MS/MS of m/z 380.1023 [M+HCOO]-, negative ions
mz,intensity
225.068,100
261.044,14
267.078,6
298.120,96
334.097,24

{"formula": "C16H18ClN3O3", "precursor_ion": "C17H19ClN3O5-", "fragments": "334.097 C16H17ClN3O3-, 298.120 C16H16N3O3-, 267.078 C15H11N2O3-, 261.044 C13H10ClN2O2-, 225.068 C13H9N2O2-", "smiles": "CNC(=O)CC1(O)CCCN(C(=O)c2cc(C#N)ccc2Cl)C1", "instrument": "Bruker timsTOF Pro 2", "collision_energy": "20 eV", "ccs": "180.7"}
